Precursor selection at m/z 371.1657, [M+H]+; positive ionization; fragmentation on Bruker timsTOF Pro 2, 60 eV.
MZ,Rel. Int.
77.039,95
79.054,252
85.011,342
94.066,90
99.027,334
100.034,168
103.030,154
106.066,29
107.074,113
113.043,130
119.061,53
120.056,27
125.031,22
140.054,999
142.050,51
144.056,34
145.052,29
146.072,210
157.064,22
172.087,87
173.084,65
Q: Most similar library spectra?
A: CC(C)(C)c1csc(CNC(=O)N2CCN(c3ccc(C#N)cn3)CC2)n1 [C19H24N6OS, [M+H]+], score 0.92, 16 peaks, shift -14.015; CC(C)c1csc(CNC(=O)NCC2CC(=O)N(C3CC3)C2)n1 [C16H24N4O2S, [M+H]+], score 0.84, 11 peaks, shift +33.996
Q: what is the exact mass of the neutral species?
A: 370.1576
Q: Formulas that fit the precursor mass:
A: C18H22N6OS (+2.3 ppm), C10H18F4N10O (-4.6 ppm), C11H23FN6O7 (-7.6 ppm); 82 CHNOPSFCl formulas within 10 ppm
Q: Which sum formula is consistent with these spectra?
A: C18H22N6OS
Q: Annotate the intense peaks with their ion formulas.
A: 173.084 C9H9N4+; 172.087 C10H10N3+; 146.072 C8H8N3+; 140.054 C7H10NS+; 103.030 C6H3N2+
Q: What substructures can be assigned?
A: nitrile, urea, pyridine, piperazine, thiazole
Q: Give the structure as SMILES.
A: N1(c2ccc(C#N)cn2)CCN(C(=O)NCc2nc(C(C)C)cs2)CC1
Q: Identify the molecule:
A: 4-(5-cyanopyridin-2-yl)-N-{[4-(propan-2-yl)-1,3-thiazol-2-yl]methyl}piperazine-1-carboxamide
